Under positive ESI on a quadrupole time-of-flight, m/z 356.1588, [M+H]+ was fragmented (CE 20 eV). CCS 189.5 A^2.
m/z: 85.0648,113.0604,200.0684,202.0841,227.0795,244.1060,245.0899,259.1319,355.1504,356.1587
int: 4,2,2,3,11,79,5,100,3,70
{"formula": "C17H20F3N3O2", "smiles": "n1oc(C2CCOCC2)nc1CNc1ccc(CCC(F)(F)F)cc1", "name": "N-{[5-(oxan-4-yl)-1,2,4-oxadiazol-3-yl]methyl}-4-(3,3,3-trifluoropropyl)aniline"}
